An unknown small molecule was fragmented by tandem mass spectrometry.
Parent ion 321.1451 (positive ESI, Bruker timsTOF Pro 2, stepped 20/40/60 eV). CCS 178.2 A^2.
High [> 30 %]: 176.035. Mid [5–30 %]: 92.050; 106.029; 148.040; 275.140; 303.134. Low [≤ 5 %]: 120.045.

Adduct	[M+H]+
Formula	C16H20N2O5
Groups	carboxylic acid; amide; lactam; benzene ring
Smiles	CCC(CC)(CNC(=O)c1ccc2c(c1)OCC(=O)N2)C(=O)O
